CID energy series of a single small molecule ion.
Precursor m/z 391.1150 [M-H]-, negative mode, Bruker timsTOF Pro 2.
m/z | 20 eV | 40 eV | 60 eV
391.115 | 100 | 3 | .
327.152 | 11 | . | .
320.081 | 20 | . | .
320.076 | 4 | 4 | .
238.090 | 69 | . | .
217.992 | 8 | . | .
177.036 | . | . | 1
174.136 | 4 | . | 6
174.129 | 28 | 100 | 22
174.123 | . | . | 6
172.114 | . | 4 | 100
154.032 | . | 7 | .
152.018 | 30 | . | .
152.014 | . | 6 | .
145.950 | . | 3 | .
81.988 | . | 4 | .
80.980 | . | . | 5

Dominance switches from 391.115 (C19H23N2O3S2-) to 172.114 (C12H14N-) across the collision energy range.
1. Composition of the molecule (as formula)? C19H24N2O3S2
2. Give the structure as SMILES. c1(S(=O)(=O)N2CCc3cc(C(C)(C)C)ccc32)ccc(CNC(C)=O)s1
3. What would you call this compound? N-({5-[(5-tert-butyl-2,3-dihydro-1H-indol-1-yl)sulfonyl]thiophen-2-yl}methyl)acetamide
